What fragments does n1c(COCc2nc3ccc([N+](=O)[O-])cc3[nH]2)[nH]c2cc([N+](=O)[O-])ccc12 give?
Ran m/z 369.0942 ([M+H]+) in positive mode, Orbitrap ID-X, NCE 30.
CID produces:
```
132.0682;2 = C8H8N2+
146.0476;4 = C8H6N2O+
161.0586;4
176.0458;25 = C8H6N3O2+
178.0614;24 = C8H8N3O2+
192.0406;100 = C8H6N3O3+
194.0564;14 = C8H8N3O3+
```
